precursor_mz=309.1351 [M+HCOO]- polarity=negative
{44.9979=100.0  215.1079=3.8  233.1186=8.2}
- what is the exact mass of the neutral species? 264.1362
- Elemental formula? C15H20O4
- Formula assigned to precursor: C16H21O6-
- RDBE: 6
- Classification: Lipids and lipid-like molecules > Prenol lipids
- Can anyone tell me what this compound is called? (3S,6S,7R)-illudin S
- Molecular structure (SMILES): CC1=C2C(=CC(C)(CO)C2O)C(=O)C(C)(O)C12CC2
- Which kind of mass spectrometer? Orbitrap ID-X
- Collision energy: NCE 20
